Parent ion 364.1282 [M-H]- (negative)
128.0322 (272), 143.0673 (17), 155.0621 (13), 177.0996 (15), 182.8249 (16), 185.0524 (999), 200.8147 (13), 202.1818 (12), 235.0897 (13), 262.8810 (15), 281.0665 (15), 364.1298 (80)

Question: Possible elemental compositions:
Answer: C18H18F3N3O2 (+1.0 ppm), C10H22F3N5O4S (+2.8 ppm), C16H23F3NO3P (-3.5 ppm), C17H26Cl2FNO2 (+8.3 ppm), C9H22ClF2N7O4 (-9.6 ppm); 85 CHNOPSFCl formulas within 10 ppm
Question: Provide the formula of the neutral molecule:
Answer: C18H18F3N3O2
Question: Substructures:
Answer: amide; tertiary amine; benzene ring; aryl fluoride
Question: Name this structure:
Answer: N-{[(3,4-difluorophenyl)carbamoyl]methyl}-2-{[(4-fluorophenyl)methyl](methyl)amino}acetamide
Question: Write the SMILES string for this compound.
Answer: CN(CC(=O)NCC(=O)Nc1ccc(F)c(F)c1)Cc1ccc(F)cc1
Question: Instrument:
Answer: Bruker timsTOF Pro 2
Question: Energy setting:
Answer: 20/40/60 eV combined
Question: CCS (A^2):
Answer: 193.1
